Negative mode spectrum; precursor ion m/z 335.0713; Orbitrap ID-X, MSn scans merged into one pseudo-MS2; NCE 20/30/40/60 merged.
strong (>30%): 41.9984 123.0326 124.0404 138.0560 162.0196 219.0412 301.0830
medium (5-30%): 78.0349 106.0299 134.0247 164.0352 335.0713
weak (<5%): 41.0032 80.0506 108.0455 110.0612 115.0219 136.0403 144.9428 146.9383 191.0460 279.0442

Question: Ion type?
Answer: [M-H]-
Question: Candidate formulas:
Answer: C15H22ClFOS2 (+0.3 ppm), C12H17FN2O6S (-1.7 ppm), C15H16N2O5S (+1.7 ppm), C10H11F3N6O4 (-2.4 ppm), C14H18ClFO6 (+2.9 ppm); 54 CHNOPSFCl formulas within 5 ppm
Question: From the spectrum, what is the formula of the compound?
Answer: C15H16N2O5S
Question: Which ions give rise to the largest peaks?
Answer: 301.0830 C15H13N2O5-, 219.0412 C10H7N2O4-, 138.0560 C7H8NO2-, 124.0404 C6H6NO2-, 41.9984 CNO-
Question: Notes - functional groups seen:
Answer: amide, imide, thioether, benzene ring
Question: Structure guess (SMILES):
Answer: CC1SC(C)C(=O)N(CC(=O)Nc2ccc3c(c2)OCO3)C1=O
